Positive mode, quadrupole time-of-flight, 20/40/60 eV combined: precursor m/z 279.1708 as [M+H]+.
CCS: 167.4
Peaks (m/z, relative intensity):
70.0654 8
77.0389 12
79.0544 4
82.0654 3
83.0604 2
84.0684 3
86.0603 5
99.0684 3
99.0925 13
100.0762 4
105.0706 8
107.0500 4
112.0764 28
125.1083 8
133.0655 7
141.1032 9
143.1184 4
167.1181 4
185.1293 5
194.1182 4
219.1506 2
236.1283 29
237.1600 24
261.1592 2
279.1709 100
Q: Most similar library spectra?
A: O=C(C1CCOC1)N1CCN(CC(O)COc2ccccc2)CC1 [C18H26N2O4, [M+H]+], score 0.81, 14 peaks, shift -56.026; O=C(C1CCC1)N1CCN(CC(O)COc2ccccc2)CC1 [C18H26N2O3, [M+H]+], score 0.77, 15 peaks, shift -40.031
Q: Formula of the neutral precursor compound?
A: C15H22N2O3
Q: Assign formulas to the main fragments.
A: 237.1600 C13H21N2O2+; 236.1283 C13H18NO3+; 112.0764 C6H10NO+; 99.0925 C5H11N2+; 77.0389 C6H5+
Q: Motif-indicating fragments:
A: 77.0389 = phenyl
Q: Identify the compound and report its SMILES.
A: CC(=O)N1CCN(CC(O)COc2ccccc2)CC1
